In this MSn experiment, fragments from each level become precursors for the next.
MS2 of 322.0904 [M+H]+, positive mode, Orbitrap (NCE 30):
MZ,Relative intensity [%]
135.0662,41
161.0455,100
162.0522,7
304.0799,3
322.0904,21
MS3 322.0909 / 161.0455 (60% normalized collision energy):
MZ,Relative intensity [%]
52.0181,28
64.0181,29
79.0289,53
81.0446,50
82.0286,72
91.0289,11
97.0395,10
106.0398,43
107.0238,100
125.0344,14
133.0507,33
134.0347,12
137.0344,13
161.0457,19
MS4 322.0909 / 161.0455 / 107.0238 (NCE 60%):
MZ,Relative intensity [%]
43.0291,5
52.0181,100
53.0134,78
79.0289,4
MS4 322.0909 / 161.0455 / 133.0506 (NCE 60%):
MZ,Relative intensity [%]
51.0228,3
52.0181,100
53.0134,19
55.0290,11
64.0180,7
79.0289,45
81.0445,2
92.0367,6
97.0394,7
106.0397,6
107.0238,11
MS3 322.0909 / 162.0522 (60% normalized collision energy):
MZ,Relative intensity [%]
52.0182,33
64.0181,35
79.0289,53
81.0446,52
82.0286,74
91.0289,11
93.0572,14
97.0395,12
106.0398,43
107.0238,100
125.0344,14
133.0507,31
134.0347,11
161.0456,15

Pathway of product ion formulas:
C14H11F3N5O+, minus C7H6F3N gives C7H5N4O+, minus C2H2N2 gives C5H3N2O+
C14H11F3N5O+, minus C7H6F3N gives C7H5N4O+, minus CO gives C6H5N4+
C14H11F3N5O+, minus C7H4N4O gives C7H7F3N+
formula	C14H10F3N5O
smiles	O=C(Nc1cccc(C(F)(F)F)c1)Nc1cccn2ncnc12
name	3-{[1,2,4]TRIAZOLO[1,5-A]PYRIDIN-8-YL}-1-[3-(TRIFLUOROMETHYL)PHENYL]UREA
